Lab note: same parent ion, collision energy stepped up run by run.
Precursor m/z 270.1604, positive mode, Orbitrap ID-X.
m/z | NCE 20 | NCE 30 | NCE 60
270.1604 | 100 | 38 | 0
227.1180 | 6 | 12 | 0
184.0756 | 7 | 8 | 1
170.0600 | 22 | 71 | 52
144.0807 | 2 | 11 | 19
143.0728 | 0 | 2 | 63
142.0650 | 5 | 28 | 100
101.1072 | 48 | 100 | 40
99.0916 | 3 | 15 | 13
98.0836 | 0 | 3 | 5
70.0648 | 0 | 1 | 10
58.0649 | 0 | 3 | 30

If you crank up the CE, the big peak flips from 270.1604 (C16H20N3O+) to 142.0650 (C10H8N+).
In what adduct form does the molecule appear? [M+H]+. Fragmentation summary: 227.1180 C14H15N2O+; 170.0600 C11H8NO+; 144.0807 C10H10N+; 143.0728 C10H9N+; 142.0650 C10H8N+; 101.1072 C5H13N2+; 99.0916 C5H11N2+; 70.0648 C4H8N+. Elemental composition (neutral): C16H19N3O. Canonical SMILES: CN1CCN(C(=O)Cc2cccc3ncccc23)CC1.
